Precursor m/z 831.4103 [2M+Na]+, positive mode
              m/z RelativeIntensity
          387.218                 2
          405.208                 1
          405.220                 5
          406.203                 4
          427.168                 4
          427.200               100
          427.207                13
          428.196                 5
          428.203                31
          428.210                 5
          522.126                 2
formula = C25H28N2O3
fragments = 427.200 C25H28N2NaO3+
instrument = Bruker timsTOF Pro 2
collision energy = 40 eV
